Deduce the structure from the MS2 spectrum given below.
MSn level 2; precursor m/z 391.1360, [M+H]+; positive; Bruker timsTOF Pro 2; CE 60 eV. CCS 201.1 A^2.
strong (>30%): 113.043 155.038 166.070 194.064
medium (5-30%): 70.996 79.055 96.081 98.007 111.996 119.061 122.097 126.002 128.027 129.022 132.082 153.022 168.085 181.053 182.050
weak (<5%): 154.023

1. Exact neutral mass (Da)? 390.1281
2. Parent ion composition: C19H24ClN4OS+
3. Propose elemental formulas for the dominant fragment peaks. 194.064 C10H12NOS+, 166.070 C9H12NS+, 98.007 C4H4NS+
4. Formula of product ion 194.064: C10H12NOS+
5. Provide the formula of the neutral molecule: C19H23ClN4OS
6. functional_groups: amide; aniline nitrogen; pyridine; piperazine; thiazole; aryl chloride
7. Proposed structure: Cc1nc(C2CCCC2)sc1C(=O)N1CCN(c2ncccc2Cl)CC1
